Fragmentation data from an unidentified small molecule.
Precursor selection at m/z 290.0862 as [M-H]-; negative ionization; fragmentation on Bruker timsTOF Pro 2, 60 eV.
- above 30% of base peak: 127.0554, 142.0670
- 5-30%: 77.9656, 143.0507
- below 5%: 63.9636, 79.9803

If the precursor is [M-H]-, then M = 290.0862 + 1.0073 = 291.0935 Da.
10 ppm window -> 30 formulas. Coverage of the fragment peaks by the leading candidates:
C15H17NO3S +1.9 ppm, 100%
C11H16F2N3O2P -4.6 ppm, 94%
C16H10FN5 +5.0 ppm, 92%
C9H18N5O2PS +5.5 ppm, 100%
C8H14FN7O2S +7.2 ppm, 100%
Tied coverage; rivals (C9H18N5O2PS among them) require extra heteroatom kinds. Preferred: C15H17NO3S, +1.9 ppm, RDBE 8.
Product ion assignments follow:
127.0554 C10H7-, loss of C5H9NO3S
77.9656 NO2S-, loss of C15H16O
63.9636 O2S-, loss of C15H16NO
Annotated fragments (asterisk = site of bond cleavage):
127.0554 *c1cccc2ccccc12
77.9656 *NS(*)(=O)=O
This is N-[(1-hydroxycyclobutyl)methyl]naphthalene-1-sulfonamide (C15H17NO3S): O=S(=O)(NCC1(O)CCC1)c1cccc2ccccc12
